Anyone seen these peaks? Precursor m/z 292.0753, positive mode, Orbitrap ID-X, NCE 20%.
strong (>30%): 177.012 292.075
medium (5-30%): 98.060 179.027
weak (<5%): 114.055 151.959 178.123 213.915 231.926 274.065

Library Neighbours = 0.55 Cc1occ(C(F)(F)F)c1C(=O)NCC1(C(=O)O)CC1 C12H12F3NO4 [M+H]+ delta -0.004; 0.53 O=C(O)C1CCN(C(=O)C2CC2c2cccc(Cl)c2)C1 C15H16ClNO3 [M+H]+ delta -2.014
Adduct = [M+H]+
Candidate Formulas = C13H10F5NO (-0.8 ppm), C13H13N3O3S (+0.9 ppm), C8H16F3N3OS2 (-2.3 ppm), C16H9F4N (+3.1 ppm), C10H11F6NO2 (-4.7 ppm); 26 CHNOPSFCl formulas within 5 ppm
Formula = C13H13N3O3S
Smiles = Cc1nsc2ncc(C(=O)N3CCC(C(=O)O)C3)cc12
